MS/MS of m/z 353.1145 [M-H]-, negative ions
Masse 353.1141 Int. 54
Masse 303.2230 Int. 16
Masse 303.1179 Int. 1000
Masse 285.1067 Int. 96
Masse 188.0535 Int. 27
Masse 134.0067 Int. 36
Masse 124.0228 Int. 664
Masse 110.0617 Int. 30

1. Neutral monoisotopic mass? 354.1214
2. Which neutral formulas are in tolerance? C17H20F2N2O2S (+1.2 ppm), C12H21ClF2N6S (+3.6 ppm), C9H19ClF4N6O2 (+6.7 ppm), C22H20ClFO (+8.8 ppm), C13H21F6O2P (+9.7 ppm); 96 CHNOPSFCl formulas within 10 ppm
3. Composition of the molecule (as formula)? C17H20F2N2O2S
4. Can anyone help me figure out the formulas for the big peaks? 303.1179 C16H19N2O2S-; 285.1067 C16H17N2OS-; 134.0067 C7H4NS-; 124.0228 C6H6NS-
5. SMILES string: O=C(Nc1ccccc1SC(F)F)C1CCN(C(=O)C2CC2)CC1
6. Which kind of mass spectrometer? Bruker timsTOF Pro 2
7. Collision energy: stepped 20/40/60 eV
8. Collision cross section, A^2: 183.3
